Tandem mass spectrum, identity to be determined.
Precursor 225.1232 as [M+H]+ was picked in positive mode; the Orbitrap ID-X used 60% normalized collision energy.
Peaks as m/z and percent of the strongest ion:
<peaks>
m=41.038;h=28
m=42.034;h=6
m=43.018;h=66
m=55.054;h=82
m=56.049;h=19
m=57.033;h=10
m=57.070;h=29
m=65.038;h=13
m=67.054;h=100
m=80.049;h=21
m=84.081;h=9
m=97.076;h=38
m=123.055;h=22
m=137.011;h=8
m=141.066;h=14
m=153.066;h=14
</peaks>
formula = C11H16N2O3
smiles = C(=O)(O)c1c(C)nn(C2CCOCC2)c1C
